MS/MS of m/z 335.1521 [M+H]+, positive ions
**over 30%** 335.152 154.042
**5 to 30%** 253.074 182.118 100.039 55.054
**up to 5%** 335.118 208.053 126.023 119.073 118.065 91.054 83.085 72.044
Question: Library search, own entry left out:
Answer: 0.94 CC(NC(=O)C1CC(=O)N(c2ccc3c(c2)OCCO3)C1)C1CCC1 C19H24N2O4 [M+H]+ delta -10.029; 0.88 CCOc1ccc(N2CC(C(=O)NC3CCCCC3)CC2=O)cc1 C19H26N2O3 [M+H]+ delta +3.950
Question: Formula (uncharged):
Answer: C18H23ClN2O2
Question: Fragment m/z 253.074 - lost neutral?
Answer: C6H10
Question: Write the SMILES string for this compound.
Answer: Cc1ccc(N2CC(C(=O)NC3CCCCC3)CC2=O)cc1Cl
Question: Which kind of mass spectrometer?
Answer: Orbitrap ID-X
Question: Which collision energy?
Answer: NCE 20/30/60 merged
